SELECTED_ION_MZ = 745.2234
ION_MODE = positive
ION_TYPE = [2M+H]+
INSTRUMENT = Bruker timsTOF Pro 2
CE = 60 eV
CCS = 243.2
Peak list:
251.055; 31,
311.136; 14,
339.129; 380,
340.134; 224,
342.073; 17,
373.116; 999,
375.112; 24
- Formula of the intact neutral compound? C18H20N4OS2
- Structure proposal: CC1CCc2c(sc3nc(SCc4ccn(C)c(=O)c4)nc(N)c23)C1
